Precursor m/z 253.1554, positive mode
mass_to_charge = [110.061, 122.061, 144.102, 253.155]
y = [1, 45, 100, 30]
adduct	[M+H]+
candidate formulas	C10H21FN2O4 (-1.6 ppm), C13H20N2O3 (+2.9 ppm), C12H25ClO3 (-4.4 ppm), C13H20F4 (-7.9 ppm), C13H23ClF2 (+9.9 ppm); 10 CHNOPSFCl formulas within 10 ppm
formula	C13H20N2O3
smiles	COC1CC(CO)N(Cc2ncc(C3CC3)o2)C1
name	[(2S,4R)-1-[(5-cyclopropyl-1,3-oxazol-2-yl)methyl]-4-methoxypyrrolidin-2-yl]methanol
instrument	Bruker timsTOF Pro 2
collision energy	20 eV
ccs	160.8
